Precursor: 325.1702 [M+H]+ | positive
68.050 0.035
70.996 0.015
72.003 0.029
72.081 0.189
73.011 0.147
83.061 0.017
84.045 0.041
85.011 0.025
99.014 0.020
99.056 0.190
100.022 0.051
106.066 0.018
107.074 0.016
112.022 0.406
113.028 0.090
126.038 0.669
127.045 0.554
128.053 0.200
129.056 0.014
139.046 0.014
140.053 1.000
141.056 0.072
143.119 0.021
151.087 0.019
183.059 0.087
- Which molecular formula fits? C15H24N4O2S
- Formula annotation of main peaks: 183.059 C8H11N2OS+; 140.053 C7H10NS+; 127.045 C6H9NS+; 126.038 C6H8NS+; 112.022 C5H6NS+; 100.022 C4H6NS+; 99.056 C4H7N2O+; 72.081 C4H10N+
- Total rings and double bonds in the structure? 6
- Groups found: lactam, urea, thiazole
- Deduced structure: Cc1csc(C(C)CNC(=O)NC2CCN(C(C)C)C2=O)n1
- Instrument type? Bruker timsTOF Pro 2
- Energy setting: 60 eV
